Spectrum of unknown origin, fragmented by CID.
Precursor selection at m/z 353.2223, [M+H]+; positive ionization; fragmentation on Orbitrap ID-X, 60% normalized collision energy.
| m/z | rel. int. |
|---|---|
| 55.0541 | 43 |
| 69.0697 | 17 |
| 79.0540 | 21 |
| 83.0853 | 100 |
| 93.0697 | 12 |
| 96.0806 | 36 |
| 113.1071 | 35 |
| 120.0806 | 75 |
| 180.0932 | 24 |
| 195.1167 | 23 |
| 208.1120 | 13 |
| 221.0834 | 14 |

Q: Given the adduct [M+H]+, what is the neutral mass? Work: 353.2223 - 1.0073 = 352.2150 Da.
Only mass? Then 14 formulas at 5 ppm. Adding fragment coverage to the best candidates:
C22H28N2O2 -0.2 ppm, 100%
C17H29ClN6 +2.3 ppm, 85%
C15H25FN8O +4.2 ppm, 91%
On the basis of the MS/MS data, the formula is C22H28N2O2 (-0.2 ppm; 10 rings and double bonds).
Annotated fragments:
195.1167 C15H15+, loss of C7H14N2O2
180.0932 C14H12+, loss of C8H17N2O2
120.0806 C8H10N+, loss of C14H19NO2
113.1071 C6H13N2+, loss of C16H16O2
96.0806 C6H10N+, loss of C16H19NO2
83.0853 C6H11+, loss of C16H18N2O2
79.0540 C6H7+, loss of C16H22N2O2
69.0697 C5H9+, loss of C17H20N2O2
55.0541 C4H7+, loss of C18H22N2O2
Cleaved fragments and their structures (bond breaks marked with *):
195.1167 *C(*)(c1ccc(C)cc1)c1ccc(C)cc1
113.1071 *NNC1CCCCC1
96.0806 *NC1CCCCC1
83.0853 *C1CCCCC1
This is N'-cyclohexyl-2-hydroxy-2,2-bis(4-methylphenyl)acetohydrazide (C22H28N2O2): Cc1ccc(C(O)(C(=O)NNC2CCCCC2)c2ccc(C)cc2)cc1
